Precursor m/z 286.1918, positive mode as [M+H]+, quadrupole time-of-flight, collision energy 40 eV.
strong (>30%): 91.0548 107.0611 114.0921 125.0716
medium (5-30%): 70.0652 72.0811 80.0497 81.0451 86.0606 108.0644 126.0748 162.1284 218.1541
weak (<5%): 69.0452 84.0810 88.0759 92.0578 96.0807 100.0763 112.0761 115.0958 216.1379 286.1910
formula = C17H23N3O
smiles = c1ccc(CCCN2CCOC(Cn3cccn3)C2)cc1
